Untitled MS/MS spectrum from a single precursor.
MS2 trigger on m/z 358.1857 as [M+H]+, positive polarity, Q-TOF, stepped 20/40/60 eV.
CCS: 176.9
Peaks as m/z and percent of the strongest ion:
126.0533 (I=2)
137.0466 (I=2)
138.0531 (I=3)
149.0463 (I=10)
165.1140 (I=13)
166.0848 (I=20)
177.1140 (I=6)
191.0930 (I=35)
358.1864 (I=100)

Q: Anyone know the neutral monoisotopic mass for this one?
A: 357.1776
Q: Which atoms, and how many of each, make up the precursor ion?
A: C16H23F3N5O+
Q: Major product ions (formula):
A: 191.0930 C9H11N4O+; 177.1140 C9H13N4+; 166.0848 C7H11F3N+; 165.1140 C8H13N4+; 149.0463 C6H5N4O+
Q: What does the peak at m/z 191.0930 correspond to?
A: C9H11N4O+
Q: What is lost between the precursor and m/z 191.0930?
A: C7H12F3N
Q: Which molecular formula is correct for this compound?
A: C16H22F3N5O
Q: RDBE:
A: 7
Q: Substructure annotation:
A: amide, tertiary amine, piperidine, pyrrolidine, pyrimidine, trifluoromethyl
Q: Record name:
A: N-[4-(pyrrolidin-1-yl)pyrimidin-5-yl]-1-(2,2,2-trifluoroethyl)piperidine-3-carboxamide
Q: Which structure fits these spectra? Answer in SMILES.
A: O=C(Nc1cncnc1N1CCCC1)C1CCCN(CC(F)(F)F)C1
